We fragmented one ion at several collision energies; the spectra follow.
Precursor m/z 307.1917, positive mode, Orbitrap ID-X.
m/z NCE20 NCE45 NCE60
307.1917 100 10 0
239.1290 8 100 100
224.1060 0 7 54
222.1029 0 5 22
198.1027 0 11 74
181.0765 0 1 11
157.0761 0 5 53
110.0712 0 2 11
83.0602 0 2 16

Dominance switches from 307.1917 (C19H23N4+) to 239.1290 (C14H15N4+) across the collision energy range.
Question: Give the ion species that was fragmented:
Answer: [M+H]+
Question: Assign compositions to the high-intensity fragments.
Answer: 239.1290 C14H15N4+; 224.1060 C13H12N4+; 222.1029 C14H12N3+; 198.1027 C12H12N3+
Question: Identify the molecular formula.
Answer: C19H22N4
Question: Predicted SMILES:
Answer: c1ccccc1-c1c(C)nn2c(NC3CCCC3)cc(C)nc12
